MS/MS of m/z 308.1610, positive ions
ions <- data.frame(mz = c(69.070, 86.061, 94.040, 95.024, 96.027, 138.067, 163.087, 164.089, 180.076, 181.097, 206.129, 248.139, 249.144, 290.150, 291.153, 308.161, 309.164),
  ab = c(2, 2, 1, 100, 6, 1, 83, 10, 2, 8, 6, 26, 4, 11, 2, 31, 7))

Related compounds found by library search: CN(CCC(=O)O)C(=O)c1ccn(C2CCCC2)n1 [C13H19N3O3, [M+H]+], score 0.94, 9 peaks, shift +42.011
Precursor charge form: [M+H]+
So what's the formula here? C15H21N3O4
Assign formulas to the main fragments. 290.150 C15H20N3O3+; 248.139 C13H18N3O2+; 206.129 C11H16N3O+; 163.087 C9H11N2O+; 95.024 C4H3N2O+
Q: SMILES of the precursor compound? O=C(O)CC1COCCN1C(=O)c1ccn(C2CCCC2)n1
Which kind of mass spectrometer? Bruker timsTOF Pro 2
CE: 20/40/60 eV combined
CCS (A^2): 172.6
